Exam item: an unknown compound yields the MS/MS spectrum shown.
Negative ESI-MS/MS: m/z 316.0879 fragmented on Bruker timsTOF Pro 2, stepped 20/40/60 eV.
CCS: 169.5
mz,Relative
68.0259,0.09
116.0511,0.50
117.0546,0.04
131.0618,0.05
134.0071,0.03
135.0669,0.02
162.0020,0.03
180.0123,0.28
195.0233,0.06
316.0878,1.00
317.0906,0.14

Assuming [M-H]-, subtracting the adduct gives 316.0879 + 1.0073 = 317.0952 Da for the neutral.
Accurate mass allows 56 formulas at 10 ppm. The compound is C14H15N5O2S (+1.7 ppm, 10 rings plus double bonds).
The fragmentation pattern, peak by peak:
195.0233 C8H7N2O2S-, loss of C6H7N3
180.0123 C8H6NO2S-, loss of C6H8N4
134.0071 C7H4NS-, loss of C7H10N4O2
116.0511 C8H6N-, loss of C6H8N4O2S
68.0259 C2H2N3-, loss of C12H12N2O2S
Portions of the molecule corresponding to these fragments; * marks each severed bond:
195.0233 *NS(=O)(=O)c1cc(C#N)ccc1C
180.0123 *S(=O)(=O)c1cc(C#N)ccc1C
116.0511 *c1cc(C#N)ccc1C
68.0259 *c1ncnn1*
Formula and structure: C14H15N5O2S; Cc1ccc(C#N)cc1S(=O)(=O)NC1CCCn2ncnc21
Because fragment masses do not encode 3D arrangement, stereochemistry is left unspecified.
